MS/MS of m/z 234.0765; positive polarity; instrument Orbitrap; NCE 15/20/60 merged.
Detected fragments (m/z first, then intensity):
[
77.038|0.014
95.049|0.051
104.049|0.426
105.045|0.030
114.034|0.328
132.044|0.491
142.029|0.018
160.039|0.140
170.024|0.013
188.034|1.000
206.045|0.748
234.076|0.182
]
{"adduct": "[M+H]+", "neutral_mass": "233.0688", "formula": "C12H11NO4", "fragments": "206.045 C10H8NO4+, 188.034 C10H6NO3+, 160.039 C9H6NO2+, 132.044 C8H6NO+, 114.034 C8H4N+, 104.049 C7H6N+"}
